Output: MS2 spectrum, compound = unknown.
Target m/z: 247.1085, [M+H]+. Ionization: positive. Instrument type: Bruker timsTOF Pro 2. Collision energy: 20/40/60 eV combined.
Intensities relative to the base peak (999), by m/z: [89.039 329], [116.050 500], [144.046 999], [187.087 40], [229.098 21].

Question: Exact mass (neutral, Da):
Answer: 246.1004
Question: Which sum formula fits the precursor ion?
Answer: C13H15N2O3+
Question: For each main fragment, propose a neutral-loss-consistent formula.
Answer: 187.087 C11H11N2O+; 144.046 C9H6NO+; 116.050 C8H6N+; 89.039 C7H5+
Question: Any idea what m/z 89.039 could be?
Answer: C7H5+
Question: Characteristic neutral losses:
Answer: C2H4O2 (acetic acid) to 187.087
Question: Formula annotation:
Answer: C13H14N2O3
Question: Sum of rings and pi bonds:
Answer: 8
Question: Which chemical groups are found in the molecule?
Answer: carboxylic acid; amide; nitrile; benzene ring
Question: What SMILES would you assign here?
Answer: CN(CCC(=O)O)C(=O)c1ccc(CC#N)cc1
